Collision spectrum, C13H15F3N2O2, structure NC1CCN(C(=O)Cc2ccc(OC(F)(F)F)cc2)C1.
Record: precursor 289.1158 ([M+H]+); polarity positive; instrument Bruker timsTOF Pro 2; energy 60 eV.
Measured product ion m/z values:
abundant (30-100%)	109.0456; 175.0375 [C8H6F3O+]
less abundant (5-30%)	68.9959; 70.0663 [C4H8N+]; 83.0303; 127.0348 [C7H5F2+]
low abundance (0-5%)	78.0473; 89.0392
